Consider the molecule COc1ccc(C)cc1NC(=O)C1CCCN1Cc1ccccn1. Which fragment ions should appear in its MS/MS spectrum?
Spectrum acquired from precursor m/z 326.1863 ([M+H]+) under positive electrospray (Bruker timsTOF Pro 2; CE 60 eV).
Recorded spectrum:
dominant [>30%]: 161.1076 [C10H13N2+]; 92.0499 [C6H6N+] | intermediate [5-30%]: 144.0812 [C10H10N+]; 132.0813 [C9H10N+]; 106.0655 [C7H8N+]; 94.0650 [C6H8N+]; 68.0501 [C4H6N+]; 65.0394 [C5H5+] | minor [<5%]: 143.0734 [C10H9N+]; 133.0778 [C8H9N2+]; 118.0653 [C8H8N+]; 117.0576 [C8H7N+]; 82.0656 [C5H8N+]; 80.0501 [C5H6N+]; 69.0575 [C4H7N+]
CCS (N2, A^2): 183.5
